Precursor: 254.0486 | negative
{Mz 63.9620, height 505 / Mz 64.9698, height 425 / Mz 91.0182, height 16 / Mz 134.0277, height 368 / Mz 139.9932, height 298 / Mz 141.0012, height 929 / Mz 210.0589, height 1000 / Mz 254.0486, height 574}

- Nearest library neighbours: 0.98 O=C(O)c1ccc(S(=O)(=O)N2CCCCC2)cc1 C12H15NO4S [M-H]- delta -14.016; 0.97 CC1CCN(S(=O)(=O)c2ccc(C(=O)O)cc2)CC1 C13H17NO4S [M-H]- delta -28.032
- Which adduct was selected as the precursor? [M-H]-
- Composition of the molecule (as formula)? C11H13NO4S
- Give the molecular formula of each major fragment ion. 210.0589 C10H12NO2S-, 141.0012 C6H5O2S-, 63.9620 O2S-
- Give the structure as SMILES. O=C(O)c1ccc(S(=O)(=O)N2CCCC2)cc1
- Which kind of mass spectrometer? Orbitrap ID-X
- Collision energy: stepped or merged NCE 20/30/60
